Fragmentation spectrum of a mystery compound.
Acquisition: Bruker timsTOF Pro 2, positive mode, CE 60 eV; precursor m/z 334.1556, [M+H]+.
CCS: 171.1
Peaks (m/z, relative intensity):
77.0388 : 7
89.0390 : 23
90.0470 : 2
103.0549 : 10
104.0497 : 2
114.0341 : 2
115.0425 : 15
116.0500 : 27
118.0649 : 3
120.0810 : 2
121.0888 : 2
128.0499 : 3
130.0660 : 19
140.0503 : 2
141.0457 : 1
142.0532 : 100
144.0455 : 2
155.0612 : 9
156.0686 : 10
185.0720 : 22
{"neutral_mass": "333.1477", "precursor_ion": "C20H20N3O2+", "fragments": "185.0720 C11H9N2O+; 142.0532 C9H6N2+; 130.0660 C9H8N+; 116.0500 C8H6N+; 89.0390 C7H5+", "diagnostic_ions": "77.0388 = phenyl", "formula": "C20H19N3O2", "rdbe": "13", "groups": "amide, benzene ring", "smiles": "Cc1ccc(N(C)C(=O)c2nn(-c3ccccc3)c(C)cc2=O)cc1"}
